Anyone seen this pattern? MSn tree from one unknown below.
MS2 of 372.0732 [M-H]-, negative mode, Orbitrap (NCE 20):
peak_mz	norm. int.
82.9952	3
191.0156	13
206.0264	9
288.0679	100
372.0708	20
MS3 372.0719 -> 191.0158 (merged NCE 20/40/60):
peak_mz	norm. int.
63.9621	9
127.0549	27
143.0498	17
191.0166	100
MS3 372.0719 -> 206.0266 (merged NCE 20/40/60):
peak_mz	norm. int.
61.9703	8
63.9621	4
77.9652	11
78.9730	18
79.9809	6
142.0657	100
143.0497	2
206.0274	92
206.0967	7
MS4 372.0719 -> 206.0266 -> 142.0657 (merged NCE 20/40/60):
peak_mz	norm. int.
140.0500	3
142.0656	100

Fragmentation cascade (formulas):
C19H18NO3S2- -(C9H11NOS)-> C10H7O2S-
C19H18NO3S2- -(C9H10OS)-> C10H8NO2S-
Question: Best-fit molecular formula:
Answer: C19H19NO3S2
Question: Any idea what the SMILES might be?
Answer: O=S(=O)(NCC(O)(c1cccs1)C1CC1)c1cccc2ccccc12
